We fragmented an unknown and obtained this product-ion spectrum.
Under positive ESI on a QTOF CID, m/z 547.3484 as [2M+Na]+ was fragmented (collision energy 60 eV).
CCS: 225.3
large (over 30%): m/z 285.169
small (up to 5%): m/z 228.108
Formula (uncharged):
C14H22N4O
Inferred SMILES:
CN(C)CC(=O)N1CCCN(c2ccccn2)CC1
Name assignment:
2-(dimethylamino)-1-[4-(pyridin-2-yl)-1,4-diazepan-1-yl]ethan-1-one
